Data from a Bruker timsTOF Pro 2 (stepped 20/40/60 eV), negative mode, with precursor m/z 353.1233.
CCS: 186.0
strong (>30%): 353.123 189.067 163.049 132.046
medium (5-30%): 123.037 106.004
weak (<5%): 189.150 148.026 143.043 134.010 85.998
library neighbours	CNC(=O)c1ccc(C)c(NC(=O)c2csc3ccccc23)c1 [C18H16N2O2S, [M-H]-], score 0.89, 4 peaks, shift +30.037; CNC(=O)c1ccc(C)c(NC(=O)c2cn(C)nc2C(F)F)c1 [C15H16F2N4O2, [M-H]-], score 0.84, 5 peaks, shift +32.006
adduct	[M-H]-
formula	C16H17F3N4O2
fragments	189.067 C10H9N2O2-, 163.049 C6H6F3N2-, 134.010 C4HF3N2-, 132.046 C8H6NO-, 123.037 C6H4FN2-
smiles	CCn1cc(C(=O)Nc2cc(C(=O)NC)ccc2C)c(C(F)(F)F)n1
